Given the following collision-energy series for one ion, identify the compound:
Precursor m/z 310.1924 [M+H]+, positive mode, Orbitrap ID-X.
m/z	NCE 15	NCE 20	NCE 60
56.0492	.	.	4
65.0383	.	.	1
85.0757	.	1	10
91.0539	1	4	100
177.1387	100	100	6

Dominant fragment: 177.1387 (C11H17N2+) at low energy, 91.0539 (C7H7+) at high energy.
Q: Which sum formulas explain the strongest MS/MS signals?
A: 177.1387 C11H17N2+, 91.0539 C7H7+
Q: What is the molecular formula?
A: C19H23N3O
Q: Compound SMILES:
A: Cc1cccc(NC(=O)N2CCN(Cc3ccccc3)CC2)c1
